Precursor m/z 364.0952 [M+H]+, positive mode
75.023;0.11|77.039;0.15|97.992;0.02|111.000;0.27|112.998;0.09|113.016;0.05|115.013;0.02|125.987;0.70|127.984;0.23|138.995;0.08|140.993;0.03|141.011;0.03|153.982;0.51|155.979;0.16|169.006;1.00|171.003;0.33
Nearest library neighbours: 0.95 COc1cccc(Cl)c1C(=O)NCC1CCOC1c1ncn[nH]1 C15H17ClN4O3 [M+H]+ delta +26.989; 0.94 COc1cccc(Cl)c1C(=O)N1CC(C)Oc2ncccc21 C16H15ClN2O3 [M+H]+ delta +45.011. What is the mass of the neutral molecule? 363.0874. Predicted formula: C18H18ClNO5. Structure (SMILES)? COc1cccc(Cl)c1C(=O)Nc1ccc(OCCCC(=O)O)cc1. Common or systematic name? 4-[4-(2-chloro-6-methoxybenzamido)phenoxy]butanoic acid. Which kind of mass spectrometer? Bruker timsTOF Pro 2. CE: 60 eV. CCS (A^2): 189.2.
